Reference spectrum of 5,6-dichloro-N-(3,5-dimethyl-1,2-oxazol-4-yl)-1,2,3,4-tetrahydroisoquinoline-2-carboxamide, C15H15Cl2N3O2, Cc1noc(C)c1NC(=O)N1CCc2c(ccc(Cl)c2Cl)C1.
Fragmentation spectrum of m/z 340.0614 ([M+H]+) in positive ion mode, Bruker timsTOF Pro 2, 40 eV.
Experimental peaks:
193.0298|100  209.9880|67[C10H6Cl2N+]  184.9927|67[C9H7Cl2+]  150.0239|66[C9H7Cl+]  227.9985|56[C10H8Cl2NO+]  149.0159|28[C9H6Cl+]  192.0217|13[C10H7ClNO+]  115.0550|10[C9H7+]  175.0187|9  158.0603|4[C10H8NO+]  202.0192|4[C9H10Cl2N+]  164.0269|3[C9H7ClN+]
